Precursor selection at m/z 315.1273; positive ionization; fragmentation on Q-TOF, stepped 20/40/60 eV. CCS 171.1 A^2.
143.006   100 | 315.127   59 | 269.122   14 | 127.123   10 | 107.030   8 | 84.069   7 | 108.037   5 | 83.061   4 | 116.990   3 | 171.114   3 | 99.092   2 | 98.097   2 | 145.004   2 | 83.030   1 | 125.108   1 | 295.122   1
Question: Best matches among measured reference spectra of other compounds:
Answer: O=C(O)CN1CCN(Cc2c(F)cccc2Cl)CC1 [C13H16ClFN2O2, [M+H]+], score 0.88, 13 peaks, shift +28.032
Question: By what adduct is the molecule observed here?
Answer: [M+H]+
Question: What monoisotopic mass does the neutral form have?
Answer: 314.1197
Question: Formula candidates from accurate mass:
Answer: C15H20ClFN2O2 (+0.9 ppm), C11H18F4N4S (+3.8 ppm), C17H19N2O2P (+5.1 ppm), C9H23N4O4PS (+7.2 ppm), C12H18N4O6 (-8.3 ppm); 44 CHNOPSFCl formulas within 10 ppm
Question: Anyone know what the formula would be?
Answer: C15H20ClFN2O2
Question: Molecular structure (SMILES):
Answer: CCC(C(=O)O)N1CCN(Cc2ccc(F)cc2Cl)CC1
